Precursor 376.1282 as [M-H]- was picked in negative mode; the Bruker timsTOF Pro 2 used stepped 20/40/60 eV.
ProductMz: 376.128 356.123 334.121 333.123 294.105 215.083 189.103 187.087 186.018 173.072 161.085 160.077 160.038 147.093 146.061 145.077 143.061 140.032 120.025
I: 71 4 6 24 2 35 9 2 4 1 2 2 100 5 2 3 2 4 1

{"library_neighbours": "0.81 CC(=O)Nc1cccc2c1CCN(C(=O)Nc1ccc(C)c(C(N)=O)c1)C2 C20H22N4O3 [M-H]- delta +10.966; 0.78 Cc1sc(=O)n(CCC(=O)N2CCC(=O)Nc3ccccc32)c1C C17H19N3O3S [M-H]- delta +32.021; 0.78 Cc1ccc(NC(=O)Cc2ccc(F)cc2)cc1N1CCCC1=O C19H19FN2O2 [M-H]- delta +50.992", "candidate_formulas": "C14H24N3O7P (+0.8 ppm), C19H18F3N3O2 (+1.0 ppm), C16H19N5O6 (+5.2 ppm); 104 CHNOPSFCl formulas within 10 ppm", "formula": "C19H18F3N3O2", "fragments": "215.083 C12H11N2O2-; 189.103 C11H13N2O-; 160.038 C7H5F3N-", "smiles": "CC(=O)Nc1cccc2c1CCN(C(=O)Nc1ccc(C(F)(F)F)cc1)C2", "name": "5-acetamido-N-[4-(trifluoromethyl)phenyl]-1,2,3,4-tetrahydroisoquinoline-2-carboxamide"}
